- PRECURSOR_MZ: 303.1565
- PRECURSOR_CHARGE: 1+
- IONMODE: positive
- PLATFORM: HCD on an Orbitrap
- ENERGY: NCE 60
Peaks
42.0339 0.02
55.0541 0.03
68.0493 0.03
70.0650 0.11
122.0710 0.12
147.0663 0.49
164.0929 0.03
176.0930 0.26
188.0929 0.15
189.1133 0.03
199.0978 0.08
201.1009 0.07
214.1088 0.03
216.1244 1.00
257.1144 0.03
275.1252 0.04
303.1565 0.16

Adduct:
[M+H]+
Monoisotopic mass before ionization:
302.1491
What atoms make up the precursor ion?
C14H19N6O2+
Main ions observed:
216.1244 C11H14N5+, 176.0930 C8H10N5+, 147.0663 C7H7N4+
What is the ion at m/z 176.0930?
C8H10N5+
Which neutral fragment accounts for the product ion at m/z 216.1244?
C3H5NO2
Diagnostic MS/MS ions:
70.0650 = pyrrolinium (proline/pyrrolidine immonium)
MolecularFormula:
C14H18N6O2
RDB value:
9
Which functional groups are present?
aniline nitrogen; carbamate; pyrrolidine; pyrazole; pyrimidine
What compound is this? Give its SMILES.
Cc1nc(N2CCC(N3CCOC3=O)C2)c2cnn(C)c2n1
What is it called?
3-(1-{1,6-dimethyl-1H-pyrazolo[3,4-d]pyrimidin-4-yl}pyrrolidin-3-yl)-1,3-oxazolidin-2-one
